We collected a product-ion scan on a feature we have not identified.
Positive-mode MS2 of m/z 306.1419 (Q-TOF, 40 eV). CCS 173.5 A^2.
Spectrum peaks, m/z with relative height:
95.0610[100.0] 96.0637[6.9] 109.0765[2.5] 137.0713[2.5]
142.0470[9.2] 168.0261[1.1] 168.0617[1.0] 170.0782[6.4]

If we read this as [M+H]+, the neutral should be 306.1419 - 1.0073 = 305.1346 Da.
formula_candidates=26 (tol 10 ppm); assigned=C16H17F2N3O; error=+2.1 ppm; rdbe=9
Which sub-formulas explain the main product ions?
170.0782 C9H10F2N+, loss of C7H8N2O
142.0470 C7H6F2N+, loss of C9H12N2O
Annotated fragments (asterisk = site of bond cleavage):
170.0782 *N1CCCc2c(F)ccc(F)c21
Answer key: 1-(5,8-difluoro-1,2,3,4-tetrahydroquinolin-1-yl)-3-(1-methyl-1H-pyrazol-4-yl)propan-1-one (C16H17F2N3O); SMILES Cn1cc(CCC(=O)N2CCCc3c(F)ccc(F)c32)cn1
